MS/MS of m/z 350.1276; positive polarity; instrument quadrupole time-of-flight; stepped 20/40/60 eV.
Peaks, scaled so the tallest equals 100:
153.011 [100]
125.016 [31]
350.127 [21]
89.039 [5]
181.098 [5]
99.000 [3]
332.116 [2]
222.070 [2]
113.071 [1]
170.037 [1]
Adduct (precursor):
[M+H]+
Enter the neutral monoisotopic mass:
349.1193
Candidate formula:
C17H20ClN3O3
For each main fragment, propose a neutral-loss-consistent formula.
153.011 C8H6ClO+, 125.016 C7H6Cl+, 89.039 C7H5+
Diagnostic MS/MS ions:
125.016 = chlorobenzyl
Structure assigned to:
2-chloro-N-[(3S,4S)-4-[(1-ethyl-1H-pyrazol-4-yl)oxy]oxolan-3-yl]-3-methylbenzamide
Enter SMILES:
CCn1cc(OC2COCC2NC(=O)c2cccc(C)c2Cl)cn1
